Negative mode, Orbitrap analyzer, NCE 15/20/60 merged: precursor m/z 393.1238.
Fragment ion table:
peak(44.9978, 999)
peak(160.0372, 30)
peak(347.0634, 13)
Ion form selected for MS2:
[M+HCOO]-
Formulas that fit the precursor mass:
C16H20N4O3S (0.0 ppm), C14H22FN2O5P (+1.6 ppm), C19H16F4N2 (+1.8 ppm), C18H21ClF4 (-3.4 ppm), C14H27Cl2FO4 (-4.2 ppm); 44 CHNOPSFCl formulas within 5 ppm
Neutral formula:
C16H20N4O3S
Give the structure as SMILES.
CN(C)S(=O)(=O)c1ccc(C(=O)N2CC(Cn3ccnc3)C2)cc1
Identity:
4-{3-[(1H-imidazol-1-yl)methyl]azetidine-1-carbonyl}-N,N-dimethylbenzene-1-sulfonamide
